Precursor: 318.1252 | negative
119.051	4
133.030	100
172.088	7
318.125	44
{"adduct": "[M-H]-", "neutral_mass": "319.1321", "formula": "C19H17N3O2", "smiles": "Cc1cnn(-c2ccccc2)c1NC(=O)C1COc2ccccc21", "name": "N-(4-methyl-1-phenyl-1H-pyrazol-5-yl)-2,3-dihydro-1-benzofuran-3-carboxamide", "instrument": "Bruker timsTOF Pro 2", "collision_energy": "20 eV", "ccs": "175.2"}
